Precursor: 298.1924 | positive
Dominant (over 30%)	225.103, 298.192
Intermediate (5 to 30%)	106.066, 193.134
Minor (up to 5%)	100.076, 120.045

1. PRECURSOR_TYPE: [M+H]+
2. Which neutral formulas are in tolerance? C16H28NO2P (-2.2 ppm), C18H23N3O (+3.4 ppm), C12H25F2N3O3 (-4.3 ppm), C13H29FNO3P (-6.0 ppm), C14H29ClFNO2 (-6.6 ppm); 14 CHNOPSFCl formulas within 10 ppm
3. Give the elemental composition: C18H23N3O
4. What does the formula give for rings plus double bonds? 9
5. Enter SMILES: CCN(CC)C(=O)c1ccc(NCc2cccnc2C)cc1
6. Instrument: Bruker timsTOF Pro 2
7. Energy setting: 20 eV
8. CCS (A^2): 179.0
